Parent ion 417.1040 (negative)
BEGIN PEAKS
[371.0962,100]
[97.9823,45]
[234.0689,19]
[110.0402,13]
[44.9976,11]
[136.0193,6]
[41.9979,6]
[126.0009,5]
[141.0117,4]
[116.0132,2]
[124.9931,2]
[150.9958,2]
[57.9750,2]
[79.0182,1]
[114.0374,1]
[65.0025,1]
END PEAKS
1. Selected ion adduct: [M+HCOO]-
2. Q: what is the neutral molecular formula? C18H17FN4O2S
3. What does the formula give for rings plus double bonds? 12
4. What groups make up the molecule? urea; benzene ring; piperidine; furan; aryl fluoride
5. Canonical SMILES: O=C(Nc1ccc(F)cc1)N1CCC(c2nnc(-c3ccco3)s2)CC1
6. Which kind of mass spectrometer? Orbitrap ID-X
7. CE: merged NCE 15/20/60
